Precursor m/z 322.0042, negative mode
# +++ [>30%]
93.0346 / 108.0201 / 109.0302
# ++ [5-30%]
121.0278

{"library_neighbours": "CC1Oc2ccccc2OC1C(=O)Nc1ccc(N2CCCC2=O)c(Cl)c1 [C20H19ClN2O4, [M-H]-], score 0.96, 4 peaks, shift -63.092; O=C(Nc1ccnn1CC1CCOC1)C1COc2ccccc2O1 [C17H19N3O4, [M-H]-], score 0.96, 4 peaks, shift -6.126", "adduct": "[M-H]-", "formula": "C15H11Cl2NO3", "smiles": "O=C(Nc1cccc(Cl)c1Cl)C1COc2ccccc2O1", "instrument": "Bruker timsTOF Pro 2", "collision_energy": "60 eV", "ccs": "171.2"}
